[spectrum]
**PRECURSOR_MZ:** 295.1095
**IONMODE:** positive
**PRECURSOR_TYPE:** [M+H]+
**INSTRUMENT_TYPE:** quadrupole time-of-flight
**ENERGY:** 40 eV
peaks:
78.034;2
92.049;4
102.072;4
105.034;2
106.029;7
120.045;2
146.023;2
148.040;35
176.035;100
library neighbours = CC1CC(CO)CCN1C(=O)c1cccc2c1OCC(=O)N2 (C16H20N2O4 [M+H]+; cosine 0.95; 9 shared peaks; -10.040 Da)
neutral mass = 294.1016
candidate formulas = C14H15FN2O4 (+2.2 ppm), C12H17F3N2OS (+2.9 ppm), C10H20ClN4O2P (+3.3 ppm); 37 CHNOPSFCl formulas within 10 ppm
formula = C14H15FN2O4
precursor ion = C14H16FN2O4+
fragments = 106.029 C6H4NO+, 102.072 C5H9FN+, 92.049 C6H6N+
smiles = O=C1COc2ccc(C(=O)N3CC(F)CC3CO)cc2N1
name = 6-[(2S,4S)-4-fluoro-2-(hydroxymethyl)pyrrolidine-1-carbonyl]-3,4-dihydro-2H-1,4-benzoxazin-3-one
